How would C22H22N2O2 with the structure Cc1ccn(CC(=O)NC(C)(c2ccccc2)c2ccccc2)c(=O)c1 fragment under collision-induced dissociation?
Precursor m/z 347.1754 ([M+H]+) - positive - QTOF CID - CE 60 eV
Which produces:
103.054 (100) <C8H7+>
165.070 (58) <C13H9+>
166.077 (57) <C13H10+>
94.066 (42) <C6H8N+>
77.039 (26) <C6H5+>
179.086 (16) <C14H11+>
150.055 (9) <C8H8NO2+>
178.078 (8) <C14H10+>
181.100 (8) <C14H13+>
122.061 (7) <C7H8NO+>
152.062 (5)
93.058 (3) <C6H7N+>
92.051 (2) <C6H6N+>
102.046 (2) <C8H6+>
141.069 (2)
Collision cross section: 268.3
